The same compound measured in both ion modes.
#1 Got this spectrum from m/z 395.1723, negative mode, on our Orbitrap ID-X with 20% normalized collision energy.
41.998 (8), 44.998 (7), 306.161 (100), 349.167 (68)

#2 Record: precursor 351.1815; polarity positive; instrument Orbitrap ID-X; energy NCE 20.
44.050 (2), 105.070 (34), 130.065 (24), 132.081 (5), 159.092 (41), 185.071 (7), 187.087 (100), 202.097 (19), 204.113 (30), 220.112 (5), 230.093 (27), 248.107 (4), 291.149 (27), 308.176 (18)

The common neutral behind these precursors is 350.1741 from 395.1723 as [M+HCOO]-; 350.1742 from 351.1815 as [M+H]+.
formula: C20H22N4O2
fragments: from the [M+HCOO]- precursor, 349.167 C20H21N4O2-; 306.161 C19H20N3O-; 41.998 CNO-
smiles: CC(NC(=O)C(Cc1c[nH]c2ccccc12)NC(N)=O)c1ccccc1
